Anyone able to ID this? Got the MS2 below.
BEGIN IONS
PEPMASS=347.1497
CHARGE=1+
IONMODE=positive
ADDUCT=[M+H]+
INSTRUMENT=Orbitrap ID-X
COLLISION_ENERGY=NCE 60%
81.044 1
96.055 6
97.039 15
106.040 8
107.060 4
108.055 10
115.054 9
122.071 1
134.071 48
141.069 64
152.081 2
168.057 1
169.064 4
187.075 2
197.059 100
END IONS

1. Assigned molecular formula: C20H18N4O2
2. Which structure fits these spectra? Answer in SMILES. c1(C(=O)N2CC(Nc3ncccn3)C2)ccc(Oc2ccccc2)cc1
